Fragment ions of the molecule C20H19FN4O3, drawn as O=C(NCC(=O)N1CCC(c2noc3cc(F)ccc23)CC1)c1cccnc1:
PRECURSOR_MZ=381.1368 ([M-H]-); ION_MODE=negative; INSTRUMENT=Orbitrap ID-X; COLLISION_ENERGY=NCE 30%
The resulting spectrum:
strong (>30%): 136.0206 161.0358 219.0940
medium (5-30%): 117.0461 138.0363 140.0520 178.0627 202.0675
weak (<5%): 121.0414 133.0410 134.0251 214.0538 244.1095 381.1368
